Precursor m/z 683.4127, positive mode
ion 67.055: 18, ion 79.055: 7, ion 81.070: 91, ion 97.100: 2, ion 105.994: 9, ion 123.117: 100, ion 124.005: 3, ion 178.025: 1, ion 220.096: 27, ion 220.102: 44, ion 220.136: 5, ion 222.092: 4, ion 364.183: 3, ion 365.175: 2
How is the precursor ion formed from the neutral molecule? [2M+H]+
Neutral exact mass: 341.2025
Identify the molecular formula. C18H31NO3S
Peak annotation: 220.102 C9H18NO3S+; 123.117 C9H15+; 81.070 C6H9+
What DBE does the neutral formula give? 4
Annotation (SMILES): CC(NC(=O)CS(=O)(=O)CC1CCCCC1)C1CC2CCC1C2
Instrument: Bruker timsTOF Pro 2
Which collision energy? 60 eV
Collision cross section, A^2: 270.1
